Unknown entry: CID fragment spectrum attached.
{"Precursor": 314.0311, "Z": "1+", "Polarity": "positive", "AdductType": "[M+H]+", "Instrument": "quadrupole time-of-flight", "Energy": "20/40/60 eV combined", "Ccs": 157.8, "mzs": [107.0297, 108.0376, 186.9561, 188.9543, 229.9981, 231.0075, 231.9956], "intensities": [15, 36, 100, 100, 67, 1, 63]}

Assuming [M+H]+, what neutral mass results? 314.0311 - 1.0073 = 313.0238 Da.
Elemental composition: C12H13BrFN3O, +3.9 ppm, RDBE 7.
The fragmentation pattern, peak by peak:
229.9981 C9H10BrFN+, loss of C3H4N2O
186.9561 C7H5BrF+, loss of C5H9N3O
108.0376 C7H5F+, loss of C5H9BrN3O
107.0297 C7H4F+, loss of C5H10BrN3O
Substructure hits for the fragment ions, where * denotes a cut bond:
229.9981 *CN(C)Cc1cc(F)ccc1Br
186.9561 *Cc1cc(F)ccc1Br
108.0376 *Cc1cc(F)ccc1*
107.0297 *Cc1cc(F)ccc1*
Solution: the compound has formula C12H13BrFN3O and SMILES Cc1nnc(CN(C)Cc2cc(F)ccc2Br)o1.
